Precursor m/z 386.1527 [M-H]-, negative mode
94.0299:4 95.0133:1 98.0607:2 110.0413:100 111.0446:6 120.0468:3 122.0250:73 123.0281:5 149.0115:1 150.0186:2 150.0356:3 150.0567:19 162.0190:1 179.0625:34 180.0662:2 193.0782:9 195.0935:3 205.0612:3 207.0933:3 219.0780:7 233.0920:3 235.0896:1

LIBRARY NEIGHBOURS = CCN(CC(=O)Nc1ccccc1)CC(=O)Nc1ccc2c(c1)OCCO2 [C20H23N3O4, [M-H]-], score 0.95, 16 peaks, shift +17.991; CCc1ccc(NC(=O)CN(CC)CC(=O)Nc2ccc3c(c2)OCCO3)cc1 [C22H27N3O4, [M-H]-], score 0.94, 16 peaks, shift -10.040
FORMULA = C20H22FN3O4
PRECURSOR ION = C20H21FN3O4-
SMILES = c1cc(NC(=O)CN(CC)CC(=O)Nc2ccc(F)cc2)cc2c1OCCO2
NAME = 2-({[(2,3-dihydro-1,4-benzodioxin-6-yl)carbamoyl]methyl}(ethyl)amino)-N-(4-fluorophenyl)acetamide
INSTRUMENT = Bruker timsTOF Pro 2
COLLISION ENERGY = 40 eV
CCS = 196.6
